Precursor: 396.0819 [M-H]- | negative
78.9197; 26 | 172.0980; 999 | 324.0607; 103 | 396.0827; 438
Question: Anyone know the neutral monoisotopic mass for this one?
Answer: 397.0889
Question: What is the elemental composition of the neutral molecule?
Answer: C18H24BrNO4
Question: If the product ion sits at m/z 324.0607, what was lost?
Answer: C3H4O2
Question: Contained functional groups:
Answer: carboxylic acid; amide; benzene ring; aryl bromide
Question: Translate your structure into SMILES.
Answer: CC(CC(=O)N(CCC(=O)O)C1CCOCC1)c1ccccc1Br
Question: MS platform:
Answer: Bruker timsTOF Pro 2
Question: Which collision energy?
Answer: 20 eV
Question: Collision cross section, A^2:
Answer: 188.7
